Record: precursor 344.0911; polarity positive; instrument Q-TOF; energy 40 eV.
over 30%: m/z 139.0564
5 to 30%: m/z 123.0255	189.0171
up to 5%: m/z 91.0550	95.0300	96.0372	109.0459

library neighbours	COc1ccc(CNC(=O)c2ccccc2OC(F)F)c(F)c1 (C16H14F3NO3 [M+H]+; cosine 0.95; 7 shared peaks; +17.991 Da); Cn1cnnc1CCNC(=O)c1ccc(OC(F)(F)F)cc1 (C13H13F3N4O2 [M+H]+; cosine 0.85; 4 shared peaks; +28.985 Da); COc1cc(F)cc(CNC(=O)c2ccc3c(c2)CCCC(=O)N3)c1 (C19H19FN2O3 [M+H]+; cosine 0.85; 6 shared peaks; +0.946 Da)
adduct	[M+H]+
candidate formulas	C16H13F4NO3 (+1.9 ppm), C12H15FN5O4P (-2.2 ppm), C14H19ClN3O3P (-4.2 ppm), C10H14F4N5O2P (+5.0 ppm), C8H18ClF4N5OS (-5.4 ppm); 88 CHNOPSFCl formulas within 10 ppm
formula	C16H13F4NO3
smiles	COc1ccc(CNC(=O)c2ccccc2OC(F)(F)F)c(F)c1
name	N-[(2-fluoro-4-methoxyphenyl)methyl]-2-(trifluoromethoxy)benzamide
